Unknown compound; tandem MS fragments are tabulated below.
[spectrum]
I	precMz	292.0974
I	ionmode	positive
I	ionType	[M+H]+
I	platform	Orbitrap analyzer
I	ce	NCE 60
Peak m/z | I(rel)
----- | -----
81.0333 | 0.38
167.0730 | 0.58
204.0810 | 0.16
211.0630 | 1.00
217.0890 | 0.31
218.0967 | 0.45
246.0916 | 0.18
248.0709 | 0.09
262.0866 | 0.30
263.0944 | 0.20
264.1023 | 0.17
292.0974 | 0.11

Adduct [M+H]+ -> M = 292.0974 - 1.0073 = 291.0901 Da
5 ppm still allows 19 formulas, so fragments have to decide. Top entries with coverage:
C9H15FN5O3P +1.6 ppm, 100%
C18H13NO3 +2.0 ppm, 100%
C8H11F2N7O3 +3.4 ppm, 100%
Equal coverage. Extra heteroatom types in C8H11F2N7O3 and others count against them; C18H13NO3 stands (+2.0 ppm, RDBE 13).
Consistent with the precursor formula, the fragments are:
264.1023 C17H14NO2+, loss of carbon monoxide (CO)
263.0944 C17H13NO2+, loss of CHO
262.0866 C17H12NO2+, loss of formaldehyde (CH2O)
246.0916 C17H12NO+, loss of formic acid (or H2O + CO) (CH2O2)
218.0967 C16H12N+, loss of C2H2O3
217.0890 C16H11N+, loss of C2H3O3
211.0630 C13H9NO2+, loss of C5H5O
204.0810 C15H10N+, loss of C3H4O3
167.0730 C12H9N+, loss of C6H5O3
Give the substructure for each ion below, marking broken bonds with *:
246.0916 *c1c2c(nc3ccccc13)C(=Cc1ccco1)CC2
Our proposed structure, O=C(O)c1c2c(nc3ccccc13)C(=Cc1ccco1)CC2, matches the formula C18H13NO3.
